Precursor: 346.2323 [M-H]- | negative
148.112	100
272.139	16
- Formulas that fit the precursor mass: C20H33N3S (+0.2 ppm), C19H35ClFNO (+1.3 ppm), C18H35FNO2P (+1.8 ppm), C17H31F2N3O2 (+3.3 ppm), C22H34ClN (+4.6 ppm); 7 CHNOPSFCl formulas within 5 ppm
- Candidate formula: C20H33N3S
- Key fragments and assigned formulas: 148.112 C10H14N-
- What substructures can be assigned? secondary amine; aniline nitrogen; benzene ring; piperidine
- In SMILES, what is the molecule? N(C(=S)NC1CC(C)(C)NC(C)(C)C1)c1ccc(CCCC)cc1
- Instrument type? Orbitrap ID-X
- Energy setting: NCE 30
